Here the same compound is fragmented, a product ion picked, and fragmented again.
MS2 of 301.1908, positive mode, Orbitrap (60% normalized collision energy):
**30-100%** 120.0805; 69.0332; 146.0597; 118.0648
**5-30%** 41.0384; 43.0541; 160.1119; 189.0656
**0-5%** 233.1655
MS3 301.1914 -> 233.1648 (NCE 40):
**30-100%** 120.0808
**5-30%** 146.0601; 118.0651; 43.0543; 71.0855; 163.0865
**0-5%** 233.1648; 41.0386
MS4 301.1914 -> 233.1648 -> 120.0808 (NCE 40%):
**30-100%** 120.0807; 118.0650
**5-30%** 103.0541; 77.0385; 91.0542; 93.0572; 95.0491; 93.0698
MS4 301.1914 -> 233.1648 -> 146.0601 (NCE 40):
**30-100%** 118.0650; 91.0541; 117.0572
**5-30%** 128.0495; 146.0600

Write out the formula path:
C18H25N2O2+ -(C4H4O)-> C14H21N2O+ -(C6H11NO)-> C8H10N+
C18H25N2O2+ -(C4H4O)-> C14H21N2O+ -(C5H13N)-> C9H8NO+
adduct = [M+H]+
formula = C18H24N2O2
smiles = CC(C)CCNC(=O)c1cccc2c1CCN2C(=O)C1CC1
name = 1-CYCLOPROPANECARBONYL-N-(3-METHYLBUTYL)-2,3-DIHYDRO-1H-INDOLE-4-CARBOXAMIDE
